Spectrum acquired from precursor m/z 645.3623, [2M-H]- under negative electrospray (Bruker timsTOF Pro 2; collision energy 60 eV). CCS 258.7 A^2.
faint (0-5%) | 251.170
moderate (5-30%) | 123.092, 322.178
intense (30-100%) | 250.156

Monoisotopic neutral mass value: 323.1845
Top-ranked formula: C16H25N3O4
What's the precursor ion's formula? C32H49N6O8-
For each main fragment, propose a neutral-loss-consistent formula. 322.178 C16H24N3O4-, 250.156 C13H20N3O2-, 123.092 C7H11N2-
IHD? 6
Can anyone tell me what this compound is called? 3-[1-(1-tert-butyl-1H-pyrazol-4-yl)-N-(oxan-4-yl)formamido]propanoic acid
SMILES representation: CC(C)(C)n1cc(C(=O)N(CCC(=O)O)C2CCOCC2)cn1
